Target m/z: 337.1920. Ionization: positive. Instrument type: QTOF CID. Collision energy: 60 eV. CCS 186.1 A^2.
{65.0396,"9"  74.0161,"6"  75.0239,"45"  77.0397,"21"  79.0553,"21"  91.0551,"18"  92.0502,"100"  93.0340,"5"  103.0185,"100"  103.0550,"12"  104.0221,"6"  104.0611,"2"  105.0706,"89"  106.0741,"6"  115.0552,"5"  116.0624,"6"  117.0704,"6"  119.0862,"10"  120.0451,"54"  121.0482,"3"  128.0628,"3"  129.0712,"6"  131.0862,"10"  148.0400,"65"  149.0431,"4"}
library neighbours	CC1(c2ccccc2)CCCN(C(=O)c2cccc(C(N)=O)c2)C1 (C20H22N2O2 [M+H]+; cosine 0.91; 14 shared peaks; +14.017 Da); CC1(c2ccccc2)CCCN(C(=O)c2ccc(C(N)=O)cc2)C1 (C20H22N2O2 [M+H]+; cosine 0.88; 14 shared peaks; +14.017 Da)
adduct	[M+H]+
candidate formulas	C18H25FN2O3 (-0.6 ppm), C21H24N2O2 (+2.8 ppm), C15H26F2N2O4 (-4.0 ppm), C16H22F2N6 (-8.0 ppm); 31 CHNOPSFCl formulas within 10 ppm
formula	C21H24N2O2
fragments	148.0400 C8H6NO2+, 120.0451 C7H6NO+, 105.0706 C8H9+, 103.0185 C7H3O+, 92.0502 C6H6N+, 79.0553 C6H7+, 77.0397 C6H5+, 75.0239 C6H3+
diagnostic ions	91.0551 = benzyl/tropylium; 77.0397 = phenyl
groups	amide; benzene ring; piperidine
smiles	c1(C)ccc(C2C(C)CCCN2C(=O)c2cccc(C(N)=O)c2)cc1
